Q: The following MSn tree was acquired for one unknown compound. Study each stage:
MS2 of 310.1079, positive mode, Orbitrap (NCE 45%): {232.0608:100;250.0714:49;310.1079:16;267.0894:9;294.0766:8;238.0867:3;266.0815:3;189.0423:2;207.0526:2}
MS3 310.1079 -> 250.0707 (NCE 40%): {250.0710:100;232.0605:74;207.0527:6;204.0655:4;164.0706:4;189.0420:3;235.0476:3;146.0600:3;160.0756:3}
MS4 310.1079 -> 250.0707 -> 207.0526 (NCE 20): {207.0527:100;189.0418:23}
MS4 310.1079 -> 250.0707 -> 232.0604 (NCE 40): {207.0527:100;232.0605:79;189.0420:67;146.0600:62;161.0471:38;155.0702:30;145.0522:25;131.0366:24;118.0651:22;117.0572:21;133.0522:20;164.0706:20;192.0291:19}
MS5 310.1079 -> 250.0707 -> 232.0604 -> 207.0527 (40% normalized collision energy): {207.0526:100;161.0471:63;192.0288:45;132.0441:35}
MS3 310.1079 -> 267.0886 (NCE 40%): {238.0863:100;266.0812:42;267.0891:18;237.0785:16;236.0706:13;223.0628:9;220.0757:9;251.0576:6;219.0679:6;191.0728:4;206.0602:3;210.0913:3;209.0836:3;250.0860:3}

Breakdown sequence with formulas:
C18H16NO4+ -(C2H3O)-> C16H13NO3+
adduct	[M+H]+
formula	C18H15NO4
smiles	COc1cc(OC)c2c(=O)c(C(=O)c3ccccc3)c[nH]c2c1
name	3-benzoyl-5,7-dimethoxyquinolin-4-ol
